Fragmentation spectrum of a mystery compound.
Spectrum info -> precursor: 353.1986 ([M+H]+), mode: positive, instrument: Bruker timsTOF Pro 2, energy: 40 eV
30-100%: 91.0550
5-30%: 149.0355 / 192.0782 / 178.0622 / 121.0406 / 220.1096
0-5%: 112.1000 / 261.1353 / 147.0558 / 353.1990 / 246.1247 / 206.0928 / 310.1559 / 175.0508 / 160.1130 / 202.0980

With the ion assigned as [M+H]+, the free molecule has mass 353.1986 - 1.0073 = 352.1913.
For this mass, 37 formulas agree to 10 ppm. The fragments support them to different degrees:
C17H25FN4O3 +0.7 ppm, 99%
C10H25FN10OS -1.2 ppm, 92%
C13H24N10S +2.0 ppm, 92%
C20H24N4O2 +4.0 ppm, 100%
C17H28N4O2S -5.6 ppm, 99%
Tied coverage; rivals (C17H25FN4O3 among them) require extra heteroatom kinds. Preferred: C20H24N4O2, +4.0 ppm, RDBE 11.
Can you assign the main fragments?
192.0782 C9H10N3O2+, loss of C11H15N
178.0622 C8H8N3O2+, loss of C12H17N
149.0355 C7H5N2O2+, loss of C13H20N2
121.0406 C6H5N2O+, loss of C14H20N2O
91.0550 C7H7+, loss of C13H18N4O2; benzyl/tropylium
Product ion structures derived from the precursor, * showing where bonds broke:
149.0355 *C(=O)c1cccc(C(N)=O)n1
121.0406 *c1cccc(C(N)=O)n1
91.0550 *Cc1ccccc1
What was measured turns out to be CC1CN(Cc2ccccc2)CCN(C(=O)c2cccc(C(N)=O)n2)C1, i.e. C20H24N4O2.
